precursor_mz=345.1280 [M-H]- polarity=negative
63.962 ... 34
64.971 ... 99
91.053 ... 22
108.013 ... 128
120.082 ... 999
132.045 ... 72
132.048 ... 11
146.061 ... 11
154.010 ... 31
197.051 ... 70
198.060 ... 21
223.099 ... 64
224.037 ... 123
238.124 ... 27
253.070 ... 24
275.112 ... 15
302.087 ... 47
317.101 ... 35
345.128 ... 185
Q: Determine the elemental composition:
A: C18H22N2O3S
Q: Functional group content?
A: amide, sulfonamide, benzene ring
Q: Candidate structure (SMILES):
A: CCNS(=O)(=O)c1ccc(CC(=O)N(C)c2ccc(C)cc2)cc1
Q: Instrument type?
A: Bruker timsTOF Pro 2
Q: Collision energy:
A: 40 eV
Q: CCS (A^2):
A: 180.3
